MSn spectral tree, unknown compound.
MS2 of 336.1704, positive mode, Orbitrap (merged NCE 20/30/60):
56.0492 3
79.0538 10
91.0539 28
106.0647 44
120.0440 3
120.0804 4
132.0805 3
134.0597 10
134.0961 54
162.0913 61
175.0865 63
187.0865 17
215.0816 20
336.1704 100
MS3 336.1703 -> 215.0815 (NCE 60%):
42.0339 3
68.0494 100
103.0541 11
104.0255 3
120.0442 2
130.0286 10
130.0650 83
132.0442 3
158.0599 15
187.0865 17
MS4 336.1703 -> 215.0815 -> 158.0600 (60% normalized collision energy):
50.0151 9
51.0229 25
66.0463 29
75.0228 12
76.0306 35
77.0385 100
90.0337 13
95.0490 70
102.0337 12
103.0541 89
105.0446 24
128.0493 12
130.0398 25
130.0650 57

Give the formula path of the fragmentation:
C20H22N3O2+ -(C8H11N)-> C12H11N2O2+ -(C2H3NO)-> C10H8NO+
What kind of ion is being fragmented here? [M+H]+. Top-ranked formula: C20H21N3O2. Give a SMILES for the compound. CCc1nc(OCC(=O)N(CC)c2ccccc2)c2ccccc2n1.
